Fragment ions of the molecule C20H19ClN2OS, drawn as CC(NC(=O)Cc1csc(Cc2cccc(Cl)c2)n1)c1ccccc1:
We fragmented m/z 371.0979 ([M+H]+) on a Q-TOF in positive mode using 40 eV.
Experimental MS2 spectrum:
minor (≤ 5 %): m/z 70.995
moderate (5–30 %): m/z 77.038, 79.054, 103.054, 250.009
major (> 30 %): m/z 105.070, 222.014
